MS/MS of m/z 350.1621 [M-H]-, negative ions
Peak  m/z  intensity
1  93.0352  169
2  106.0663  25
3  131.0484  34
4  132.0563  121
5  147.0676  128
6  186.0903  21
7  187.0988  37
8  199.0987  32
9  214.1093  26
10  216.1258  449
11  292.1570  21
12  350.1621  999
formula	C19H21N5O2
fragments	216.1258 C11H14N5-, 147.0676 C7H7N4-, 93.0352 C6H5O-
smiles	Cc1cn2nc(NC3CCN(C(=O)COc4ccccc4)C3)ccc2n1
instrument	Bruker timsTOF Pro 2
collision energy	stepped 20/40/60 eV
ccs	191.9
